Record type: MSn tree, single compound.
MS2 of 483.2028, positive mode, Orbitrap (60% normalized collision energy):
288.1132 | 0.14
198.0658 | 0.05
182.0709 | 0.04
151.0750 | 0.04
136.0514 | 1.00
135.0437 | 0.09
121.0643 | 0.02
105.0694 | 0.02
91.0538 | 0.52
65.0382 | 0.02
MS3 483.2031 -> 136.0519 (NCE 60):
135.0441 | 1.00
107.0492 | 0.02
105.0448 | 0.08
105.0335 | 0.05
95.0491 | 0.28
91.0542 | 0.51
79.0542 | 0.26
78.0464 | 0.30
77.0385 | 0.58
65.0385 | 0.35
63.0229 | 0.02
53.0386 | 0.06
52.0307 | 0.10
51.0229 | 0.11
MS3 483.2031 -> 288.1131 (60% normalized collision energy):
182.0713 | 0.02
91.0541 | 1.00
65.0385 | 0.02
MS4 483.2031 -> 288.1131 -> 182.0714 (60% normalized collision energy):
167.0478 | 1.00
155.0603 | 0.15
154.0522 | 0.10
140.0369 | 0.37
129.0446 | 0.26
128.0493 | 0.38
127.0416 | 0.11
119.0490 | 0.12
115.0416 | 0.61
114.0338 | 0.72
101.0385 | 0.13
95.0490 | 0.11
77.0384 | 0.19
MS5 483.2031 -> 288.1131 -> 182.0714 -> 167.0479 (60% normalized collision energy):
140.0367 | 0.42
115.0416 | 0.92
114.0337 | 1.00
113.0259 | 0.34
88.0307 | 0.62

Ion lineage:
C28H27N4O4+ -(C20H19N4O2)-> C8H8O2+
C28H27N4O4+ -(C10H13NO3)-> C18H14N3O+ -(C7H6O)-> C11H8N3+ -(CH3)-> C10H5N3+
adduct: [M+H]+
formula: C28H26N4O4
smiles: COc1cccc(CNC(=O)Cn2c3ccccc3c3ncn(Cc4ccccc4)c(=O)c32)c1OC
